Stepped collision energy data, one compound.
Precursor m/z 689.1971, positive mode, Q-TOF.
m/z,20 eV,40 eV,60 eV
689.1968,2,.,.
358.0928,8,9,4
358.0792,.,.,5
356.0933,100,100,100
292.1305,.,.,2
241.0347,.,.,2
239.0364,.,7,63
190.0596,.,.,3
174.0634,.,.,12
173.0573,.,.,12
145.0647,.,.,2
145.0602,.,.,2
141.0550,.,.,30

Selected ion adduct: [2M+Na]+
Top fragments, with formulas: 356.0933 C17H19NNaO4S+; 239.0364 C11H11O4S+; 173.0573 C9H10NaO2+
Identify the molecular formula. C17H19NO4S
Proposed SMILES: COc1cc(S(=O)(=O)N2CCc3ccccc32)c(OC)cc1C
